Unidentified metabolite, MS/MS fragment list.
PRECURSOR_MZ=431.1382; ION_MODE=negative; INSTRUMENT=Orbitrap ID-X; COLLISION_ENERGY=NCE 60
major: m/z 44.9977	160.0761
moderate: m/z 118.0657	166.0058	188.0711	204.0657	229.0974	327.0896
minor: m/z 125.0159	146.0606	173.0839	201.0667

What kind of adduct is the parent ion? [M+HCOO]-
Top-ranked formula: C21H23ClN2O3
Tentative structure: c1ccc(Cl)cc1CN(CCCO)C(=O)c1ccc2c(c1)CCCC(=O)N2
